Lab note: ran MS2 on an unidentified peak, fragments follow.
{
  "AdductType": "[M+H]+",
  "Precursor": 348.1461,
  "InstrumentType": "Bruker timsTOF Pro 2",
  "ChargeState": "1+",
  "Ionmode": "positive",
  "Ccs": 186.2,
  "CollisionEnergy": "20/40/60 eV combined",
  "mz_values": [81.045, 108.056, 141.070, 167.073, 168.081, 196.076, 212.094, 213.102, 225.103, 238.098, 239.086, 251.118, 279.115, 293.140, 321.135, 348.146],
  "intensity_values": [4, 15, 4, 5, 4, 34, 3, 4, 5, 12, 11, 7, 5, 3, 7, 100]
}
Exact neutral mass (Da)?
347.1382
Calculated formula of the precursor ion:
C19H18N5O2+
Major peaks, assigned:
251.118 C16H15N2O+, 196.076 C13H10NO+, 108.056 C5H6N3+
What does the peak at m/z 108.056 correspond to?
C5H6N3+
Formula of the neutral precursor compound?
C19H17N5O2
Structural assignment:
O=C(Nc1cccc(-c2ccc3c(c2)CCO3)n1)C1(n2cncn2)CC1
